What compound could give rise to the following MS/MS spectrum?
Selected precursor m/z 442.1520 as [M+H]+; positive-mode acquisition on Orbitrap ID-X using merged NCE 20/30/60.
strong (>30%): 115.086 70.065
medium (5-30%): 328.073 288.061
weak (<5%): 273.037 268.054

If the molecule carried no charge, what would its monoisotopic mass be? 441.1446. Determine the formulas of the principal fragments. 328.073 C14H13F3N3OS+; 115.086 C5H11N2O+; 70.065 C4H8N+. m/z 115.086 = C5H11N2O+. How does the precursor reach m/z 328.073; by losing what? C5H10N2O. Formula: C19H22F3N5O2S. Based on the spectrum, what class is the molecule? Carboxylic acids and derivatives / Amino acids, peptides, and analogues. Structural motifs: amide, urea, pyridine, pyrrolidine, thiazole, trifluoromethyl. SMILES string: Cc1nc(NC(=O)N2CCCC2C(N)=O)sc1-c1ccnc(C(C)(C)C(F)(F)F)c1. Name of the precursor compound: alpelisib.
